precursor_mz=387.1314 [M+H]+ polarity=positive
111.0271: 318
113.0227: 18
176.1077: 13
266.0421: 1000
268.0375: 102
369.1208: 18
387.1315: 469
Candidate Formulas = C11H15F5N8O2 (+0.8 ppm), C19H22N4OS2 (+1.6 ppm), C15H22N4O6S (-4.9 ppm), C8H19ClF4N8O3 (+9.4 ppm); 139 CHNOPSFCl formulas within 10 ppm
Formula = C19H22N4OS2
Precursor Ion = C19H23N4OS2+
Fragments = 266.0421 C11H12N3OS2+, 111.0271 C6H7S+
Smiles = CCc1ccc(NC(=O)C(C)Sc2nncn2CCc2cccs2)cc1
Name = N-(4-ethylphenyl)-2-({4-[2-(thiophen-2-yl)ethyl]-4H-1,2,4-triazol-3-yl}sulfanyl)propanamide
Instrument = Bruker timsTOF Pro 2
Collision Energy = 20 eV
Ccs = 195.2
